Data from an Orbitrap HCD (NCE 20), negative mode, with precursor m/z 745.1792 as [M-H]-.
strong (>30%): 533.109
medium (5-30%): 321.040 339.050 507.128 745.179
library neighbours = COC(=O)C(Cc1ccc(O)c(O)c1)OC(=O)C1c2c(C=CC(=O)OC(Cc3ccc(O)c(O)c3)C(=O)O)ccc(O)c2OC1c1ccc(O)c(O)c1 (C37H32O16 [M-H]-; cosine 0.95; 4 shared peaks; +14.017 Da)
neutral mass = 746.1847
formula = C38H34O16
fragments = 533.109 C28H21O11-; 339.050 C18H11O7-; 321.040 C18H9O6-
rdbe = 22
class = Phenylpropanoids and polyketides > 2-arylbenzofuran flavonoids
groups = ester; phenol; methoxy; benzene ring
smiles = COC(=O)C(Cc1ccc(O)c(O)c1)OC(=O)C=Cc1ccc(O)c2c1C(C(=O)OC(Cc1ccc(O)c(O)c1)C(=O)OC)C(c1ccc(O)c(O)c1)O2
name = Dimethyl lithospermate B
reported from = Salvia przewalskii, Cynoglossum stylosum
